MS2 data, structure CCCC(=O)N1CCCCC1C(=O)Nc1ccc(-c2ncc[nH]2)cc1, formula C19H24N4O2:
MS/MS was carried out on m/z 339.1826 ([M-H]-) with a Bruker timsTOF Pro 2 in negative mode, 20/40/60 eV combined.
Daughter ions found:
**Intense (>30%)** 269.141 [C15H17N4O-]	158.072 [C9H8N3-]	339.184 [C19H23N4O2-]
**Moderate (5-30%)** 269.133	157.064 [C11H9O-]
**Faint (<5%)** 267.123 [C15H15N4O-]	119.048
CCS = 201.4
